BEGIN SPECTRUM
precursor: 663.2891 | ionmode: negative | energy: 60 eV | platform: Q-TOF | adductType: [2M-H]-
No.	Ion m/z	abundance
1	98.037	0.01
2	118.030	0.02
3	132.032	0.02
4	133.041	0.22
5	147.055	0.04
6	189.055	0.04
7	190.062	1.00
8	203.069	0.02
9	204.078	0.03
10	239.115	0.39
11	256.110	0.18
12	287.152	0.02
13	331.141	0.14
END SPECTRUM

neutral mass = 332.1485
formula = C16H20N4O4
groups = phenol, methoxy, secondary amine, carbamate, benzene ring, piperidine
smiles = COC(=O)N1CCC(NCc2nc(-c3cccc(O)c3)no2)CC1
name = methyl 4-({[3-(3-hydroxyphenyl)-1,2,4-oxadiazol-5-yl]methyl}amino)piperidine-1-carboxylate
